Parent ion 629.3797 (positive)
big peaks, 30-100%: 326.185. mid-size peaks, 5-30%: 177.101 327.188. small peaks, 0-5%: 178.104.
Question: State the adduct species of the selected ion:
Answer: [2M+Na]+
Question: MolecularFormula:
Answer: C17H25N3O2
Question: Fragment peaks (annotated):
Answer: 326.185 C17H25N3NaO2+, 177.101 C8H14N2NaO+
Question: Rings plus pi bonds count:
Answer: 7
Question: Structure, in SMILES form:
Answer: CC(C)Cc1c[nH]c(C(=O)N2CCCC2C(=O)NC2CC2)c1
Question: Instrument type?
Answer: Bruker timsTOF Pro 2
Question: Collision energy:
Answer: 40 eV
Question: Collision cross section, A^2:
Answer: 260.1
